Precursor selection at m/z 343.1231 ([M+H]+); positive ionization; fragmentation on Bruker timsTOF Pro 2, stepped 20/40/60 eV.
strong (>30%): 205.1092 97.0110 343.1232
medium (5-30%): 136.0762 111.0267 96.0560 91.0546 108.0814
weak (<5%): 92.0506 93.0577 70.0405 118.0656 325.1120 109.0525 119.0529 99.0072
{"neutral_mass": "342.1150", "formula": "C17H18N4O2S", "rdbe": "11", "smiles": "n1(CCOc2cccc(NC(=O)CCc3ccsc3)c2)cncn1"}
